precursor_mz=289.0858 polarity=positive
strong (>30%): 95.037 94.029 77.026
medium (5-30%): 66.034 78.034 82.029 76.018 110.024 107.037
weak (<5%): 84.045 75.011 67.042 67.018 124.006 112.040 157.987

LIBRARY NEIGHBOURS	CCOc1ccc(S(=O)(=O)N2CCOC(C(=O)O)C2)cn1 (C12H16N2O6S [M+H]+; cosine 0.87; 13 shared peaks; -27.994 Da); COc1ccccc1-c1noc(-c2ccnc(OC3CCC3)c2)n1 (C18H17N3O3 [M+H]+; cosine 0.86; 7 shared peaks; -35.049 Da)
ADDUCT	[M+H]+
CANDIDATE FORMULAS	C11H16N2O5S (+1.8 ppm), C9H21O6PS (-3.9 ppm), C8H15ClF2N4O3 (-5.4 ppm), C9H13FN6O2S (-6.8 ppm); 53 CHNOPSFCl formulas within 10 ppm
FORMULA	C11H16N2O5S
FRAGMENTS	95.037 C5H5NO+, 94.029 C5H4NO+, 78.034 C5H4N+, 77.026 C5H3N+, 66.034 C4H4N+
SMILES	CCOc1ccc(S(=O)(=O)N(C)CCC(=O)O)cn1
INSTRUMENT	Bruker timsTOF Pro 2
COLLISION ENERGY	60 eV
CCS	160.8
